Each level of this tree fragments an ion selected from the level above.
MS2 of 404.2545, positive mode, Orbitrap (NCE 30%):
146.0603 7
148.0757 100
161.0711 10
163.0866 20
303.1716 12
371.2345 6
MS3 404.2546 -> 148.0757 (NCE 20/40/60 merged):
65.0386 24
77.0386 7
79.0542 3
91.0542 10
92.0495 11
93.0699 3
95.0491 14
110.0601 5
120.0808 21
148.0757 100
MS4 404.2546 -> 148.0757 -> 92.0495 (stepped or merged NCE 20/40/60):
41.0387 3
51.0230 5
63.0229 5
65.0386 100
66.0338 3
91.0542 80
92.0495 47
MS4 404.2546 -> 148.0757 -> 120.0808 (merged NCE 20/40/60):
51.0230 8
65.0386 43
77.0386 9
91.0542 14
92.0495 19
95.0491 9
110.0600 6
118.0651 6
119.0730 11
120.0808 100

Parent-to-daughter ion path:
C22H34N3O4+ -(C13H24N2O3)-> C9H10NO+ -(C3H4O)-> C6H6N+
C22H34N3O4+ -(C13H24N2O3)-> C9H10NO+ -(CO)-> C8H10N+
Anyone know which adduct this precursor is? [M+H]+
Write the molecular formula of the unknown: C22H33N3O4
Deduced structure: O=C(CCc1ccc(CNC(C(=O)OC2CCCC2)C2CCCCC2)cn1)NO
What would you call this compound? HDAC-IN-3
